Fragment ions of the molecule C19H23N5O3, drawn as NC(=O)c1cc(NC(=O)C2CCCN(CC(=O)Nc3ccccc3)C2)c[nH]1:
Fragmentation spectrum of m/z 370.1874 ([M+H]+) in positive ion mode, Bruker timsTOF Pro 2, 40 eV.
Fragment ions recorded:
**INTENSE** 124.0760 / 232.1085
**MODERATE** 121.0399 / 152.0715 / 189.0660
**FAINT** 96.0810 / 112.0758 / 214.0977 / 242.0922 / 249.1358 / 353.1602
